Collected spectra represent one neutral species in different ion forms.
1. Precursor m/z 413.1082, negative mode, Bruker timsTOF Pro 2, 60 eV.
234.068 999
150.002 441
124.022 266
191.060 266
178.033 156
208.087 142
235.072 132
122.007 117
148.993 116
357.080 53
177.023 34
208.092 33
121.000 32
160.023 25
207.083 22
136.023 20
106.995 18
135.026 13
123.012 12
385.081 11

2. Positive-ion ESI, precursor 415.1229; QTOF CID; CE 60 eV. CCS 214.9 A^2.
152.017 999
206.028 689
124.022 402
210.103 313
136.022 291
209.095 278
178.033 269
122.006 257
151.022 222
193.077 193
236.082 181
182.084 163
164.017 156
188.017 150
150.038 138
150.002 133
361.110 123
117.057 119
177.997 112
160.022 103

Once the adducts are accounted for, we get 414.1155 from 413.1082 as [M-H]-, 414.1156 from 415.1229 as [M+H]+.
{"formula": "C23H18N4O2S", "fragments": "from the [M-H]- precursor, 234.068 C14H8N3O-; 208.087 C13H10N3-; 178.033 C9H8NOS-; 150.002 C7H4NOS-; 124.022 C6H6NS-", "smiles": "O=C1CCSc2ccc(C(=O)Nc3cccc(-c4nc5ccccc5[nH]4)c3)cc2N1"}
